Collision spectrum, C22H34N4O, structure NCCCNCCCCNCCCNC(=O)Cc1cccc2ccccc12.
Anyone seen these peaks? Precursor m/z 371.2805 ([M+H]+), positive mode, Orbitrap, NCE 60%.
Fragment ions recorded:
(58.0650,233) [C3H8N+], (72.0806,81) [C4H10N+], (84.0806,658) [C5H10N+],
(112.1119,999) [C7H14N+], (129.1385,131) [C7H17N2+], (141.0698,877) [C11H9+],
(153.0697,35) [C12H9+], (170.0964,58) [C12H12N+], (226.1233,307) [C15H16NO+]
